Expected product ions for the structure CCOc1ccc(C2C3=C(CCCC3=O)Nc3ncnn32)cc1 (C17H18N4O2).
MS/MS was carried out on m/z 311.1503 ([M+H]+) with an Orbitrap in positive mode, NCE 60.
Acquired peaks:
85.0508  14.1 C2H5N4+
107.0491  6.4 C7H7O+
109.0509  3.9 C4H5N4+
157.0647  100.0 C11H9O+
185.0961  23.9 C13H13O+
189.0771  69.2 C9H9N4O+
241.1086  11.3 C13H13N4O+
269.1399  7.3 C15H17N4O+
